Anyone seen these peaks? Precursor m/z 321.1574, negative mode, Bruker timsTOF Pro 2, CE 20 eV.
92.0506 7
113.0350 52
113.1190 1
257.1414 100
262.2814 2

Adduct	[M+HCOO]-
Formula	C14H20N4O2
Precursor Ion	C15H21N4O4-
Fragments	257.1414 C14H17N4O-, 113.0350 C4H5N2O2-, 92.0506 C6H6N-
Smiles	CC(NC(N)=O)C(=O)N1CCC(Nc2ccccc2)C1
Name	{1-oxo-1-[3-(phenylamino)pyrrolidin-1-yl]propan-2-yl}urea
